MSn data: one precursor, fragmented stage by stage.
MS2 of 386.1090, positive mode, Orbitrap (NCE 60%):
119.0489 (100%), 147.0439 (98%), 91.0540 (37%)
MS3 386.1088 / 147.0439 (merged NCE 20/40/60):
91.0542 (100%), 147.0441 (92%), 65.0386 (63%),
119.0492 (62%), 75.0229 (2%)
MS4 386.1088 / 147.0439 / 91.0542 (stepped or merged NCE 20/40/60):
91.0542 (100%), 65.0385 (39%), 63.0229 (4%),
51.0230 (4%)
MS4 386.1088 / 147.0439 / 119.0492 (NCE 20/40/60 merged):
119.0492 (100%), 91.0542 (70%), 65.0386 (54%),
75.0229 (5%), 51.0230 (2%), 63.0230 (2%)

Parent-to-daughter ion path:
C16H20NO10+, minus C7H13NO8 gives C9H7O2+, minus C2O2 gives C7H7+
C16H20NO10+, minus C7H13NO8 gives C9H7O2+, minus CO gives C8H7O+
{"adduct": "[M+NH4]+", "formula": "C16H16O10", "smiles": "c1cc(O)ccc1C=CC(=O)OC(C(=O)O)C(O)(CC(=O)O)C(=O)OC"}
